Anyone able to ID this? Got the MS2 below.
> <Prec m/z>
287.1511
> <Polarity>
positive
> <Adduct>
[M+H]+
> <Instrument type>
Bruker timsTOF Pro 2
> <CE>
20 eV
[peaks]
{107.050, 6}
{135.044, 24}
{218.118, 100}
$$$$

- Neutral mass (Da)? 286.1430
- Formula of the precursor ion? C15H19N4O2+
- What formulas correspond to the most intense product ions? 218.118 C13H16NO2+; 135.044 C8H7O2+; 107.050 C7H7O+
- Label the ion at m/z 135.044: C8H7O2+
- Determine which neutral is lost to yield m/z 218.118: C2H3N3
- What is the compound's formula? C15H18N4O2
- RDB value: 9
- Does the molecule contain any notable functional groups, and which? amide, pyrrolidine, furan
- Compound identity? 1-{[1-(2-cyclopropylfuran-3-carbonyl)pyrrolidin-2-yl]methyl}-1H-1,2,4-triazole
- Structure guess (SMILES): O=C(c1ccoc1C1CC1)N1CCCC1Cn1cncn1
